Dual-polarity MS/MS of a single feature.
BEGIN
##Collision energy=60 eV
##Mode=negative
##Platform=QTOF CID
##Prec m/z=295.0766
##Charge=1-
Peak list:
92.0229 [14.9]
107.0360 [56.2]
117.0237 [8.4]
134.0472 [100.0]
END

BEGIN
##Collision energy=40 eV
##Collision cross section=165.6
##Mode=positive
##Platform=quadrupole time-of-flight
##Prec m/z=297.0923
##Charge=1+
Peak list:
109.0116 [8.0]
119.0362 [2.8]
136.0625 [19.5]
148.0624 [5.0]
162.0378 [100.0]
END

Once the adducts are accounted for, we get 296.0839 from 295.0766 as [M-H]-, 296.0850 from 297.0923 as [M+H]+.
What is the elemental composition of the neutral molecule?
C14H12N6S
What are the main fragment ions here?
from the [M+H]+ precursor, 162.0378 C9H8NS+; 148.0624 C6H6N5+; 136.0625 C5H6N5+
Compound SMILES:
c1ccc2sc(CCNc3ncnc4nc[nH]c34)nc2c1
